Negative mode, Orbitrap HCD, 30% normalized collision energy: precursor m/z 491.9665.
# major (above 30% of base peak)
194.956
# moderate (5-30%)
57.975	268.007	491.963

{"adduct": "[M-H]-", "formula": "C22H12BrN3O4S", "smiles": "C1(=O)C(=Cc2ccc(-c3ccc4c(c3)C(=O)NC4=O)o2)SC(=N)N1c1ccc(Br)cc1", "name": "Bioymifi"}
